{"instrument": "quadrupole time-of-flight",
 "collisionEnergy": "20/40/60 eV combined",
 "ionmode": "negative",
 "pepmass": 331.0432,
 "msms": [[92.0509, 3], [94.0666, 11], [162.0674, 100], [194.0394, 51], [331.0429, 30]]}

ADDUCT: [M-H]-
FORMULA: C15H13ClN4OS
SMILES: N#CC1(C(=O)Nc2nsc(-c3ccccc3Cl)n2)CCCC1
